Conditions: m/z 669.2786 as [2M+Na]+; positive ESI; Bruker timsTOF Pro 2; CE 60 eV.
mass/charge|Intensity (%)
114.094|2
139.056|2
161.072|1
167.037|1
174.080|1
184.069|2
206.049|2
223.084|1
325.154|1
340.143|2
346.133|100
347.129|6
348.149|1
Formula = C16H19F2N3O2
Smiles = O=C(NCc1nc2c(F)c(F)ccc2[nH]1)C(O)C1CCCCC1
Name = 2-cyclohexyl-N-[(4,5-difluoro-1H-1,3-benzodiazol-2-yl)methyl]-2-hydroxyacetamide
